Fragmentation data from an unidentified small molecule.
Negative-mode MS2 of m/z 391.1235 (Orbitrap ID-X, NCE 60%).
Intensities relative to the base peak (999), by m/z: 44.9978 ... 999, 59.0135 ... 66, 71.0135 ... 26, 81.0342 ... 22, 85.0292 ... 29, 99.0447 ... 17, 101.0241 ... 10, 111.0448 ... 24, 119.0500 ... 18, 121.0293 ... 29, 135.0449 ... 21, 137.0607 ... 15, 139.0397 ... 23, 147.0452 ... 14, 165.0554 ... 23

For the [M+HCOO]- case the neutral comes to 391.1235 - 44.9982 = 346.1253 Da.
Entry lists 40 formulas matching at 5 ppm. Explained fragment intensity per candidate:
C12H14N10O3 +0.8 ppm, 100%
C15H22O9 -3.1 ppm, 100%
C19H22O4S +4.1 ppm, 100%
Candidate C15H22O9 preferred (-3.1 ppm, RDBE 5); candidates such as C12H14N10O3 achieve the same coverage only with more heteroatom kinds.
Peak-by-peak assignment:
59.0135 C2H3O2-, loss of C14H20O9; acetate or sugar cross-ring ion
44.9978 CHO2-, loss of C15H22O9
The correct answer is Aucubin, C15H22O9, SMILES C1=CC2C(O)C=C(CO)C2C(OC2OC(CO)C(O)C(O)C2O)O1.
NP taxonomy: Terpenoids / Monoterpenoids
What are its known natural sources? Veronica persica, Plantago lanceolata and others
